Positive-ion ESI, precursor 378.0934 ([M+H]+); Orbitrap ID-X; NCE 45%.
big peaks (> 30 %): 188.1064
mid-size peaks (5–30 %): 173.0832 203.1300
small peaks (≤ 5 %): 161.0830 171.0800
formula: C19H20ClNO3S
smiles: c1(OC)cccc2c1N(S(=O)(=O)c1ccc(Cl)cc1)C(C)(C)C=C2C
